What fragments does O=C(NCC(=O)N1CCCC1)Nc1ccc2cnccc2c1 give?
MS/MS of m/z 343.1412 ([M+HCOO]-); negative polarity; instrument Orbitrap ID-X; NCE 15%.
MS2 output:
297.1344 999 C16H17N4O2-
143.0610 292 C9H7N2-
44.9977 36
